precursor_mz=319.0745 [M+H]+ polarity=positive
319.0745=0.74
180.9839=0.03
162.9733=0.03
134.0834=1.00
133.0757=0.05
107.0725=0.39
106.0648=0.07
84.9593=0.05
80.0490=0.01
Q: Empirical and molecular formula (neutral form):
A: C15H14N2O4S
Q: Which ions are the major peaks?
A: 134.0834 C8H10N2+, 107.0725 C7H9N+, 106.0648 C7H8N+
Q: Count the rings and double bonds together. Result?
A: 10
Q: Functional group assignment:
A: sulfonamide, benzene ring, pyridine
Q: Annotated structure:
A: O=S(=O)(Nc1cnc2c(c1)CCC2)c1cccc2c1OCO2
Q: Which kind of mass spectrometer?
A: Orbitrap ID-X
Q: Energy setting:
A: merged NCE 20/45/60
